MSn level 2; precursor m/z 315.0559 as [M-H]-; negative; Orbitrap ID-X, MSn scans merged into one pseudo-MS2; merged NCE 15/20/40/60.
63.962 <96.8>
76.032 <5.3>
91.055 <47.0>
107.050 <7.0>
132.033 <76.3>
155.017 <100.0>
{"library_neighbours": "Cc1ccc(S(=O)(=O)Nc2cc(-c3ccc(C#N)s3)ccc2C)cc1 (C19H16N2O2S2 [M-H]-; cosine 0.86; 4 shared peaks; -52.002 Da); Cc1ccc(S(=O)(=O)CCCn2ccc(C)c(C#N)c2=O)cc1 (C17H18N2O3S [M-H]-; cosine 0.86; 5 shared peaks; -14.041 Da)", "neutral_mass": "316.0630", "formula": "C14H12N4O3S", "smiles": "Cc1ccc(S(=O)(=O)Nn2nnc3ccccc3c2=O)cc1"}
